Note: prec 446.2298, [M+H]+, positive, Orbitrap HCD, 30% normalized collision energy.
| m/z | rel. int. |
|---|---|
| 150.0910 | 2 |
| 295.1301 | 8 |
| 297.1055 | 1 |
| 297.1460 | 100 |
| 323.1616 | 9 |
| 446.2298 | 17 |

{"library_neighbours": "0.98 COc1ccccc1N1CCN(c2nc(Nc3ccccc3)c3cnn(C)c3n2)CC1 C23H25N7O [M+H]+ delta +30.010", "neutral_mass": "445.2226", "formula": "C24H27N7O2", "precursor_ion": "C24H28N7O2+", "fragments": "323.1616 C17H19N6O+, 297.1460 C15H17N6O+, 295.1301 C15H15N6O+", "smiles": "COc1cccc(Nc2nc(N3CCN(c4ccccc4OC)CC3)nc3c2cnn3C)c1"}
